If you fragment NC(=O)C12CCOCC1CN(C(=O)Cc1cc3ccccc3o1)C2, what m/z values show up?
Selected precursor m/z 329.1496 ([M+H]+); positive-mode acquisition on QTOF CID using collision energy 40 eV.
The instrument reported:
          m/z  norm. int. %
      81.0711             3
      82.0657             6
      94.0657             6
      97.0651             9
     103.0546             5
     108.0813             3
     126.0919           100
     131.0497            75
     152.0716             3
     154.0871             4
     159.0443            12
     169.0983             2
     171.1135            12
     284.1280             2
Collision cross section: 179.8
